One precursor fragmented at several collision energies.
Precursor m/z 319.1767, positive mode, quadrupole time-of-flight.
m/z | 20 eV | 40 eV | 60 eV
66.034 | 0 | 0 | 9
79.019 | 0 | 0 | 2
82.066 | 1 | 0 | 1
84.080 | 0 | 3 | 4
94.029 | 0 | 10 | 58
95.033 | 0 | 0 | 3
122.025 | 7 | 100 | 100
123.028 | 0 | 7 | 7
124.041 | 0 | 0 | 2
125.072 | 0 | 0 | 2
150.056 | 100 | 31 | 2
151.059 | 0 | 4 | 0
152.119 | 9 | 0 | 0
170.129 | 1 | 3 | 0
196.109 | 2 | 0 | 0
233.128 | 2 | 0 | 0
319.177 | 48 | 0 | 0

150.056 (C8H8NO2+) rules the low-energy spectrum, and 122.025 (C6H4NO2+) rules the high-energy one.
What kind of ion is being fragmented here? [M+H]+
Product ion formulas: 150.056 C8H8NO2+, 122.025 C6H4NO2+, 94.029 C5H4NO+
What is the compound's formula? C16H22N4O3
Annotation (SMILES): CCOc1ccc(C(=O)N2CCC(N3CCNC3=O)CC2)cn1
